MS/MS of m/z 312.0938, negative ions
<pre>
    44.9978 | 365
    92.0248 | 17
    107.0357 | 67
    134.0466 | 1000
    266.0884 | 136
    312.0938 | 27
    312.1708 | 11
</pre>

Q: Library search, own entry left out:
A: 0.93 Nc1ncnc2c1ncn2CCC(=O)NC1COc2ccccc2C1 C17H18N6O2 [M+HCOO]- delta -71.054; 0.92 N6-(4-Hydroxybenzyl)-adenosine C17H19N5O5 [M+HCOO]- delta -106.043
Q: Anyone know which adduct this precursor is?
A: [M+HCOO]-
Q: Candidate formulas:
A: C12H20Cl2FN (-0.3 ppm), C11H14FN5S (+0.8 ppm), C9H16F2N3O2P (+2.9 ppm), C8H15F2N5OS (-3.5 ppm), C10H13N5O4 (-4.3 ppm); 10 CHNOPSFCl formulas within 5 ppm
Q: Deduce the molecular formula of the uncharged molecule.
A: C10H13N5O4
Q: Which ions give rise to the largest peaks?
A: 266.0884 C10H12N5O4-, 134.0466 C5H4N5-
Q: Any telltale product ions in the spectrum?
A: 134.0466 = deprotonated adenine
Q: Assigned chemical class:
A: Purine nucleosides
Q: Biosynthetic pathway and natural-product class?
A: Carbohydrates; Nucleosides; Purine nucleos(t)ides
Q: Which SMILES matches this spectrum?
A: Nc1ncnc2c1ncn2C1OC(CO)C(O)C1O
Q: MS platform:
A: Orbitrap ID-X
Q: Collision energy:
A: NCE 15/20/60 merged
